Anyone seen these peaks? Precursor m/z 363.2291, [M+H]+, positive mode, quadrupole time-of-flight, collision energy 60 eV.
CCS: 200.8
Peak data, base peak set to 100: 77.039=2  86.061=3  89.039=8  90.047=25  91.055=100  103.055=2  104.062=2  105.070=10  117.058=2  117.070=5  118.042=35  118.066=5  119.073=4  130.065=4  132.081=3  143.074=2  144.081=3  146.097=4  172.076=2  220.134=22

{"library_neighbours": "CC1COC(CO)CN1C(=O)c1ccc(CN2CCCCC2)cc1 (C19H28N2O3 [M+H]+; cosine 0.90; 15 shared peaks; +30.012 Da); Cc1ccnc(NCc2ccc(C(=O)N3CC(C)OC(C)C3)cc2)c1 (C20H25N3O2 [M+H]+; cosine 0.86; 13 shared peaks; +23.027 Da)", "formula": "C20H30N2O4", "fragments": "220.134 C13H18NO2+, 130.065 C9H8N+, 118.066 C8H8N+, 118.042 C8H6O+, 117.070 C9H9+, 91.055 C7H7+, 90.047 C7H6+, 89.039 C7H5+", "groups": "amide, alcohol, tertiary amine, benzene ring, morpholine", "name": "(4-{4-[(2,6-dimethylmorpholin-4-yl)methyl]benzoyl}-6-methylmorpholin-2-yl)methanol", "smiles": "CC1CN(Cc2ccc(C(=O)N3CC(C)OC(CO)C3)cc2)CC(C)O1"}
